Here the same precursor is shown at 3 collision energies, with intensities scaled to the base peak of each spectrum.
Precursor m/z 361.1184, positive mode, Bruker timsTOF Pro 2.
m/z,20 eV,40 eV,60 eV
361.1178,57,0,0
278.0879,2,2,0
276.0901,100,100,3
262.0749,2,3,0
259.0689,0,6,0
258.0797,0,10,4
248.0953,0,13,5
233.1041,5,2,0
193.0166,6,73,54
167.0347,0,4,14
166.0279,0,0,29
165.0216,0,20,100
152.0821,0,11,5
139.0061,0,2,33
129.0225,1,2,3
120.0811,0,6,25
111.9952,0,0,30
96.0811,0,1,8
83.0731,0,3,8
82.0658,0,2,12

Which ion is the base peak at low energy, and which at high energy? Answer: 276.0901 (C14H15ClN3O+) and 165.0216 (C8H6ClN2+), respectively.
ADDUCT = [M+H]+
FRAGMENTS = 276.0901 C14H15ClN3O+; 248.0953 C13H15ClN3+; 193.0166 C9H6ClN2O+; 165.0216 C8H6ClN2+; 152.0821 C7H10N3O+; 82.0658 C5H8N+
FORMULA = C16H17ClN6O2
SMILES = O=c1nc(C2CCCCN2Cc2cc(=O)n3cc(Cl)ccc3n2)[nH][nH]1
